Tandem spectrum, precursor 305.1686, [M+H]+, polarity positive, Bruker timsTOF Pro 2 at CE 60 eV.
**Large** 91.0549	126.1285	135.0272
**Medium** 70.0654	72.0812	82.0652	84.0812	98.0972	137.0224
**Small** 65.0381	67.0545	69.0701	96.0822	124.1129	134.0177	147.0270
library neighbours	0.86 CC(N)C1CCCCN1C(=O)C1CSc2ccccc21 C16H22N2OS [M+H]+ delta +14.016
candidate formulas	C17H24N2OS (+1.3 ppm), C14H25FN2O2S (-2.5 ppm), C7H22F2N8OS (+2.6 ppm), C9H23ClF2N6O (+7.7 ppm); 27 CHNOPSFCl formulas within 10 ppm
formula	C17H24N2OS
precursor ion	C17H25N2OS+
fragments	135.0272 C8H7S+, 126.1285 C8H16N+, 98.0972 C6H12N+, 91.0549 C7H7+, 84.0812 C5H10N+, 82.0652 C5H8N+, 72.0812 C4H10N+, 70.0654 C4H8N+
diagnostic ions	91.0549 = benzyl/tropylium, 84.0812 = tetrahydropyridinium (piperidine type)
smiles	CCCN1CCC(NC(=O)C2Cc3ccccc3S2)CC1
